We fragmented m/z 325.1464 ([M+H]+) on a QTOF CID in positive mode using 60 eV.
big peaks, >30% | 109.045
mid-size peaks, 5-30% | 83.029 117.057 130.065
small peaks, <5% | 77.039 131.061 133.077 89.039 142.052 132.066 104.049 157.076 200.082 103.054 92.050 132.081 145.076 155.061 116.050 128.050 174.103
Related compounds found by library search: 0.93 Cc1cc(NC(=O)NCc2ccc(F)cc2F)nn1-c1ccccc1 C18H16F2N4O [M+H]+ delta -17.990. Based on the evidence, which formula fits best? C18H17FN4O. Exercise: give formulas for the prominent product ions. 131.061 C8H7N2+, 109.045 C7H6F+, 77.039 C6H5+. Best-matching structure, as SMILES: Cc1cc(NC(=O)NCc2ccc(F)cc2)nn1-c1ccccc1. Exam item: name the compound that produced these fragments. 1-[(4-fluorophenyl)methyl]-3-(5-methyl-1-phenyl-1H-pyrazol-3-yl)urea.
